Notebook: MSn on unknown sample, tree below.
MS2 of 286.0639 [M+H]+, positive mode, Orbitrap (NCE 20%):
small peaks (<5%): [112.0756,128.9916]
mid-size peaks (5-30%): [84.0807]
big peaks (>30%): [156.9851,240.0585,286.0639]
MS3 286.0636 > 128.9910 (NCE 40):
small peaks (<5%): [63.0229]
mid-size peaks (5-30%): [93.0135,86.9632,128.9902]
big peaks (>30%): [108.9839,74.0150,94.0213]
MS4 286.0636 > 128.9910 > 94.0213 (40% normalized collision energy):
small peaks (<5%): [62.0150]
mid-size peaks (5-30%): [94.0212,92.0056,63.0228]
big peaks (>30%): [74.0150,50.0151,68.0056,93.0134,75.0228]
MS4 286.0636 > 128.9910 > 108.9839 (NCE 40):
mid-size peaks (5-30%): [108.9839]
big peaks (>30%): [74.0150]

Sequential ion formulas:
C13H14ClFNO3+ -(C7H11NO3)-> C6H3ClF+ -(Cl)-> C6H3F+
C13H14ClFNO3+ -(C7H11NO3)-> C6H3ClF+ -(FH)-> C6H2Cl+
Q: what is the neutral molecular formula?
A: C13H13ClFNO3
Q: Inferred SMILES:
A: CC1(C(=O)O)CCN(C(=O)c2ccc(Cl)cc2F)C1
